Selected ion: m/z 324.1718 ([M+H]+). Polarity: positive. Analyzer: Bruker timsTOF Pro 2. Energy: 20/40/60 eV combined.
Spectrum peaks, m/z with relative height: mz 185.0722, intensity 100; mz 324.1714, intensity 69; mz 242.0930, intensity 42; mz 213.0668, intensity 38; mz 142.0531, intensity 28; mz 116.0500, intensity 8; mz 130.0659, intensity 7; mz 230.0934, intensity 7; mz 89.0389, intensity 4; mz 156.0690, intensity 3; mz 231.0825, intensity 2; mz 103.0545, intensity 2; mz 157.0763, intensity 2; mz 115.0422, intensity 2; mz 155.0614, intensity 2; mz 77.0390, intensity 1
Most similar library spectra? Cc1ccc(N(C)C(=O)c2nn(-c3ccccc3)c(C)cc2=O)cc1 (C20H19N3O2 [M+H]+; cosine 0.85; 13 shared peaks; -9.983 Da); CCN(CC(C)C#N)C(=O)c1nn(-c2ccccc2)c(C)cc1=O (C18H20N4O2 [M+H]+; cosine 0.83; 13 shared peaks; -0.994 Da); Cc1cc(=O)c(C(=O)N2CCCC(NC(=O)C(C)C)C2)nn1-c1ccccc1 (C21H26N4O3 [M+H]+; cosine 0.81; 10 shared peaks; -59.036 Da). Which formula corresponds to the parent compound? C19H21N3O2. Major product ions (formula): 242.0930 C13H12N3O2+; 230.0934 C12H12N3O2+; 213.0668 C12H9N2O2+; 185.0722 C11H9N2O+; 156.0690 C10H8N2+; 142.0531 C9H6N2+. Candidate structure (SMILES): Cc1cc(=O)c(C(=O)N2CC3C(C2)C3(C)C)nn1-c1ccccc1.
